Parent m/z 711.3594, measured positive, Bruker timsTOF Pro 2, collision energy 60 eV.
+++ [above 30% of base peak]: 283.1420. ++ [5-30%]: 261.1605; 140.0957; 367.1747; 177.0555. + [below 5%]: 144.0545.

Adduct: [2M+Na]+
Formula: C18H24N4O3
Precursor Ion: C36H48N8NaO6+
Fragments: 367.1747 C18H24N4NaO3+, 283.1420 C15H20N2NaO2+, 261.1605 C15H21N2O2+
Smiles: Cc1noc(C2CN(C(=O)COc3ccc(C)c(C)c3)CCN2C)n1
